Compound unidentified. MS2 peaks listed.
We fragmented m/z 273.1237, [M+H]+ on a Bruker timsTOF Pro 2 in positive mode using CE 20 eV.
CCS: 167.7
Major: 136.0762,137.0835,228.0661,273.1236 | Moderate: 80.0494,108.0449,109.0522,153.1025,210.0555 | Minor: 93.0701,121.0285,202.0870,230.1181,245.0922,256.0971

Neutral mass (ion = [M+H]+): 273.1237 - 1.0073 = 272.1164 Da.
The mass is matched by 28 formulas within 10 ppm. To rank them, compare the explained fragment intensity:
C8H16N8OS -1.3 ppm, 99%
C15H16N2O3 +1.2 ppm, 98%
C12H17FN2O4 -3.0 ppm, 93%
C7H18ClFN6O2 +0.2 ppm, 88%
C10H17ClN6O +4.4 ppm, 86%
Candidate C15H16N2O3 preferred (+1.2 ppm, RDBE 9); candidates such as C8H16N8OS achieve the same coverage only with more heteroatom kinds.
Explaining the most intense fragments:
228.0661 C13H10NO3+, loss of C2H7N
137.0835 C8H11NO+, loss of C7H6NO2
136.0762 C8H10NO+, loss of C7H7NO2
109.0522 C6H7NO+, loss of C9H10NO2
108.0449 C6H6NO+, loss of C9H11NO2
Substructures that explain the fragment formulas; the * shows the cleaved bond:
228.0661 *Oc1cccc(COc2ccc(C(*)=O)cc2)n1
137.0835 *Cc1cccc(OCC)n1
136.0762 *Cc1cccc(OCC)n1
Assigned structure CCOc1cccc(COc2ccc(C(N)=O)cc2)n1; molecular formula C15H16N2O3.
